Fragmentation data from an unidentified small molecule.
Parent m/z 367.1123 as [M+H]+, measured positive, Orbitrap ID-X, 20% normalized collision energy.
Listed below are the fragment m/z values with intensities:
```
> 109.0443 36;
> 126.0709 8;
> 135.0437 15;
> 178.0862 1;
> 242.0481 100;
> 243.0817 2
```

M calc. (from [M+H]+): 367.1123 - 1.0073 = 366.1050 Da
The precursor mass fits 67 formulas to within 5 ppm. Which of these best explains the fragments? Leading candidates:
C17H19FN2O4S +0.2 ppm, 100%
C15H13F3N6O2 -0.5 ppm, 100%
C10H14ClF3N10 +1.8 ppm, 100%
Equal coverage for C17H19FN2O4S and C15H13F3N6O2 in the MS/MS; the formula we report is C17H19FN2O4S (+0.2 ppm, RDBE 9).
Fragment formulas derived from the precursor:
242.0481 C10H12NO4S+, loss of C7H8FN
135.0437 C8H7O2+, loss of C9H13FN2O2S; methylenedioxybenzyl or methoxybenzoyl
126.0709 C7H9FN+, loss of C10H11NO4S
109.0443 C7H6F+, loss of C10H14N2O4S; fluorobenzyl
Fragment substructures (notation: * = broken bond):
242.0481 *S(=O)(=O)CCNC(=O)c1cccc(OC)c1
135.0437 *C(=O)c1cccc(OC)c1
126.0709 *NCc1ccc(F)cc1
109.0443 *Cc1ccc(F)cc1
We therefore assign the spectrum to C(=O)(NCCS(=O)(=O)NCc1ccc(F)cc1)c1cccc(OC)c1, a compound of formula C17H19FN2O4S.
